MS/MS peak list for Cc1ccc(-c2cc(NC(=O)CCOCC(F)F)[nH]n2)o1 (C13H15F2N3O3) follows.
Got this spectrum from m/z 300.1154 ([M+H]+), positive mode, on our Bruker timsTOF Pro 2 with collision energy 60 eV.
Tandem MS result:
• MZ=92.051|INT=18
• MZ=93.048|INT=29
• MZ=94.053|INT=26
• MZ=95.062|INT=17
• MZ=105.046|INT=37
• MZ=110.036|INT=22
• MZ=119.061|INT=24
• MZ=120.045|INT=100
• MZ=120.057|INT=36
• MZ=122.072|INT=27
• MZ=174.067|INT=19
• MZ=200.083|INT=16
